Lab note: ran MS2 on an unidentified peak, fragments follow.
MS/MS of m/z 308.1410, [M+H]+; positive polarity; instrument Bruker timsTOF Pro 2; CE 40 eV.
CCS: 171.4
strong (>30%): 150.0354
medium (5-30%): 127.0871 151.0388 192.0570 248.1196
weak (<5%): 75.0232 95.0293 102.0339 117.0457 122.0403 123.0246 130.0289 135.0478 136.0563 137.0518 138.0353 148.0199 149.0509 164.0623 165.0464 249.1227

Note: [M+H]+ assumed; M = 308.1410 - 1.0073 = 307.1337 Da.
Neutral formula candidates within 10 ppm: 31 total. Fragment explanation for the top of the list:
C15H18FN3O3 +1.6 ppm, 100%
C18H17N3O2 +5.4 ppm, 91%
C8H15F2N9O2 +6.7 ppm, 35%
C23H17N -7.7 ppm, 65%
Assigning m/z 136.0563 as C8H7FN+ works for C15H18FN3O3; the same peak has no subformula in C18H17N3O2.
C15H18FN3O3 is favoured by the fragmentation data (+1.6 ppm; RDBE 8).
Sub-formulas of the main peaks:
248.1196 C13H15FN3O+, loss of C2H4O2
192.0570 C9H7FN3O+, loss of C6H12O2
150.0354 C8H5FNO+, loss of C7H14N2O2
127.0871 C6H11N2O+, loss of C9H8FNO2
Portions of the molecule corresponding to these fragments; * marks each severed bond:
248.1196 *c1c(F)cccc1NCc1nnc(C(C)(C)C)o1
192.0570 *c1nnc(CNc2cccc(F)c2*)o1
150.0354 *CNc1cccc(F)c1C(*)=O
127.0871 *c1nnc(C(C)(C)C)o1
Pretty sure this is COC(=O)c1c(F)cccc1NCc1nnc(C(C)(C)C)o1 - formula checks out as C15H18FN3O3.
